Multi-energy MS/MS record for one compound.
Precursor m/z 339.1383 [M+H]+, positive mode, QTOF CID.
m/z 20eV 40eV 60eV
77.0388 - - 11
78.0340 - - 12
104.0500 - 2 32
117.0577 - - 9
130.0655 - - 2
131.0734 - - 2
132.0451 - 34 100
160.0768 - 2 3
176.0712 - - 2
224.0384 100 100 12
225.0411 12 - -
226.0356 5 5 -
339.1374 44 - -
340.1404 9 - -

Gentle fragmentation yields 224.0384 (C10H10NO3S+) as the main ion, while stronger fragmentation makes 132.0451 (C8H6NO+) the main ion.
Question: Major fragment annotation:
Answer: 224.0384 C10H10NO3S+; 132.0451 C8H6NO+; 104.0500 C7H6N+; 78.0340 C5H4N+; 77.0388 C6H5+
Question: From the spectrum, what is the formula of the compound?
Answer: C16H22N2O4S
Question: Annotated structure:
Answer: CC1CN(C(=O)c2ccc(N3CCCS3(=O)=O)cc2)CC(C)O1
Question: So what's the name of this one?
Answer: 2-[4-(2,6-dimethylmorpholine-4-carbonyl)phenyl]-1lambda6,2-thiazolidine-1,1-dione
